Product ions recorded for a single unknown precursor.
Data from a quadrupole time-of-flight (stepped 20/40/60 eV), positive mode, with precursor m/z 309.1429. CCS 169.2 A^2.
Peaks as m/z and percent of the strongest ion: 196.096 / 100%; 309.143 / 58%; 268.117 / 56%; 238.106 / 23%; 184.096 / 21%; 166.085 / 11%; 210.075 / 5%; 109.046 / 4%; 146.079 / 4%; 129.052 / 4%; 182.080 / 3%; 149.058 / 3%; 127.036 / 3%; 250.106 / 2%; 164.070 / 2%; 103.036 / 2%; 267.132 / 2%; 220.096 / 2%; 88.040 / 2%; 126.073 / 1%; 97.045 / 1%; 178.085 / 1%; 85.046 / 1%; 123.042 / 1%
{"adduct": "[M+H]+", "neutral_mass": "308.1348", "precursor_ion": "C13H20F3N2O3+", "formula": "C13H19F3N2O3", "rdbe": "4", "smiles": "N1(C(=O)C2CN(C(C)=O)C2)CCCC(O)(C(F)(F)F)CC1"}
